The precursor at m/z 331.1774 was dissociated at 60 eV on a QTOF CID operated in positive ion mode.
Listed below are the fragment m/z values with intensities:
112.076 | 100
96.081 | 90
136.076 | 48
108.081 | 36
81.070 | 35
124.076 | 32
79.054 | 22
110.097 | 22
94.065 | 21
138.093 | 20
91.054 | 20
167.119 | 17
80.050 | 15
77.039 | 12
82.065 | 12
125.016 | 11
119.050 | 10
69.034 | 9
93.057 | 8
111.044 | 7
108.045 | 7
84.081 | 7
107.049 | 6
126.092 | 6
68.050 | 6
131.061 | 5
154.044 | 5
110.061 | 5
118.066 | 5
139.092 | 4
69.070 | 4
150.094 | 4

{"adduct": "[M+H]+", "formula": "C17H22N4O3", "smiles": "CNC(=O)CC1(O)CCCN(Cc2nc(-c3ccccc3)no2)C1"}
